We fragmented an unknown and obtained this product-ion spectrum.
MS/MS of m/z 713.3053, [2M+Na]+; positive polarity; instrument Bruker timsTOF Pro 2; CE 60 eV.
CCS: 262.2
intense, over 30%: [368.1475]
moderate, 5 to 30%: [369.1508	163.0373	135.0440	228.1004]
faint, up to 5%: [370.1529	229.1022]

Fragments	368.1475 C19H23NNaO5+, 228.1004 C12H15NNaO2+, 163.0373 C7H8NaO3+, 135.0440 C8H7O2+
Formula	C19H23NO5
Name	rac-(1R,3S)-3-{[(1,3-dioxaindan-5-yl)methyl](cyclopropylmethyl)carbamoyl}cyclopentane-1-carboxylic acid
Smiles	O=C(O)C1CCC(C(=O)N(Cc2ccc3c(c2)OCO3)CC2CC2)C1
